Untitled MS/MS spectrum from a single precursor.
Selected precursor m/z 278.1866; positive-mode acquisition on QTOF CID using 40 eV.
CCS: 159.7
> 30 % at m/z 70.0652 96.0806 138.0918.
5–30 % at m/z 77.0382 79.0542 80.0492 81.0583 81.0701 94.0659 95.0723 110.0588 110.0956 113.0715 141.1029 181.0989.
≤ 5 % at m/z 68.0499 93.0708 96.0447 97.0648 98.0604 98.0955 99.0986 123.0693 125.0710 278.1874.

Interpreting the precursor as [M+H-H2O]+ gives M = 278.1866 + 17.0033, i.e. 295.1899 Da.
My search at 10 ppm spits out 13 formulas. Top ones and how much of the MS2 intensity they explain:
C15H25N3O3 +1.0 ppm, 98%
C8H25N9OS -1.3 ppm, 98%
C9H26N7O2P +4.5 ppm, 98%
C8H22FN9O2 +6.2 ppm, 94%
Tied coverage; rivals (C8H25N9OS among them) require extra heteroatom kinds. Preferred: C15H25N3O3, +1.0 ppm, RDBE 5.
Annotated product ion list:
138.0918 C8H12NO+, loss of C7H12N2O
96.0806 C6H10N+, loss of C9H14N2O2
95.0723 C6H9N+, loss of C9H15N2O2
81.0583 C5H7N+, loss of C10H17N2O2
70.0652 C4H8N+, loss of C11H16N2O2
Substructure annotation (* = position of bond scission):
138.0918 *CC(C)c1c(C)noc1C
96.0806 *CCC1(N*)CCC1
95.0723 *CCC1(N*)CCC1
81.0583 *CC1(N*)CCC1
Assigned: 1-[2-(3,5-dimethyl-1,2-oxazol-4-yl)propyl]-3-[1-(2-hydroxyethyl)cyclobutyl]urea / C15H25N3O3 / Cc1noc(C)c1C(C)CNC(=O)NC1(CCO)CCC1
